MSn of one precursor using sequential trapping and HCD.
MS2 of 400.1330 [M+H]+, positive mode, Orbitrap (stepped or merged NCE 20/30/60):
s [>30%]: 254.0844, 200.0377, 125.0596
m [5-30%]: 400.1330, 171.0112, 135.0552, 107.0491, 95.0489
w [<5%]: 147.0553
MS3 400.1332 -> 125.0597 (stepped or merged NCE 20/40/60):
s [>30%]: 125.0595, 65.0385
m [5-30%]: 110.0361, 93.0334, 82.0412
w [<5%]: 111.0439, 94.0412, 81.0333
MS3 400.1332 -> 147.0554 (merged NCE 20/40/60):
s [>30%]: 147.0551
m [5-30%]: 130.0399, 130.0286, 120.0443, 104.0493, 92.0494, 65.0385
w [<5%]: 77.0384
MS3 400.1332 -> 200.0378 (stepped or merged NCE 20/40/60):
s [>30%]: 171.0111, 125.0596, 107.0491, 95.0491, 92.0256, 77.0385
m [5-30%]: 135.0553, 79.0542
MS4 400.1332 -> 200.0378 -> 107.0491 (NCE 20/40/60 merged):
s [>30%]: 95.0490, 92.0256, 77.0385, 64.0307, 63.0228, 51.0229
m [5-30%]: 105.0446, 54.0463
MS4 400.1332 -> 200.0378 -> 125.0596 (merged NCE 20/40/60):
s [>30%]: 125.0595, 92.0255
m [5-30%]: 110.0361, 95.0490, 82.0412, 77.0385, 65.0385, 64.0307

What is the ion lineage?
C20H22N3O4S+ -(C12H15NO3S)-> C8H7N2O+
C20H22N3O4S+ -(C12H12N2O)-> C8H10NO3S+ -(CH3NO2S)-> C7H7O+
1. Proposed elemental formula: C20H21N3O4S
2. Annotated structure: COc1cccc(S(=O)(=O)N2CCCC(n3cnc4ccccc4c3=O)C2)c1
